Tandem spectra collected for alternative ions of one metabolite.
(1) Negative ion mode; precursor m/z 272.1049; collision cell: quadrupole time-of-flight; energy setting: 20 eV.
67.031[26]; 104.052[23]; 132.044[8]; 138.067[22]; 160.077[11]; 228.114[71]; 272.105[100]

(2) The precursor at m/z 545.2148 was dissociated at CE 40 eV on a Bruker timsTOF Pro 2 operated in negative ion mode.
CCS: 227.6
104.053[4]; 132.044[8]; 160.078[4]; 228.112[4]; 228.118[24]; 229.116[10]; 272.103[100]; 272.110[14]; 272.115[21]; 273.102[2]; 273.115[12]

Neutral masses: 273.1122 from 272.1049 as [M-H]-; 273.1110 from 545.2148 as [2M-H]-.
1. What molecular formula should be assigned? C14H15N3O3
2. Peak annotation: from the [2M-H]- precursor, 272.103 C14H14N3O3-; 160.078 C10H10NO-; 132.044 C8H6NO-; 104.053 C7H6N-
3. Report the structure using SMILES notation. CC(C(=O)NCc1cccc(C(=O)O)c1)n1cccn1
